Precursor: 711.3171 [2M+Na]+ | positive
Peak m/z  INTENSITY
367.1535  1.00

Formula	C21H20N4O
Instrument	Bruker timsTOF Pro 2
Collision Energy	40 eV
Ccs	263.2
